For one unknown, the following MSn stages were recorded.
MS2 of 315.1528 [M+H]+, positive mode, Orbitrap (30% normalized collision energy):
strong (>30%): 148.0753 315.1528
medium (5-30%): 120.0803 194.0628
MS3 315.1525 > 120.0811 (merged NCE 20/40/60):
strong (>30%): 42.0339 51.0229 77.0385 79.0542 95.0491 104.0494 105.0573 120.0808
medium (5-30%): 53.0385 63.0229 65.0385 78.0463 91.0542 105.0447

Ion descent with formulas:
C18H23N2OS+ -(C10H13NOS)-> C8H10N+
formula: C18H22N2OS
smiles: CN(C)c1cccc(C(=O)N2CCC(c3ccsc3)CC2)c1
